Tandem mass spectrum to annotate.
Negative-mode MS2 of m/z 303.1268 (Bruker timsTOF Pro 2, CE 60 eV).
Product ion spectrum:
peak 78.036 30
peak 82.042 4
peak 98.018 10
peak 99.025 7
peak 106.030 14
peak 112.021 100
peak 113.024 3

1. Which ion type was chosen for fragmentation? [M-H]-
2. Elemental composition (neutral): C15H17FN4O2
3. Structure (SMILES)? O=C(Cn1cc(F)ccc1=O)Nc1ccnn1C1CCCC1
